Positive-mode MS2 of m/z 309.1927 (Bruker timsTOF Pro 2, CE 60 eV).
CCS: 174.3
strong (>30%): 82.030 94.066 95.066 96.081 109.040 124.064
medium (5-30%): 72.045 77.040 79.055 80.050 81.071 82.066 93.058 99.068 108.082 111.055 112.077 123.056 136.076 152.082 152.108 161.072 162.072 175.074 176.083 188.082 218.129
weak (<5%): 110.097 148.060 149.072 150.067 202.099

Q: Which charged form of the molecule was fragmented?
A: [M+H]+
Q: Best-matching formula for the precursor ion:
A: C15H25N4O3+
Q: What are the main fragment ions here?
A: 124.064 C6H8N2O+, 96.081 C6H10N+, 94.066 C6H8N+
Q: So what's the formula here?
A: C15H24N4O3
Q: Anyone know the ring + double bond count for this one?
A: 6
Q: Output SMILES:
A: COc1nccc(CN2CCCC(O)(CC(=O)N(C)C)C2)n1
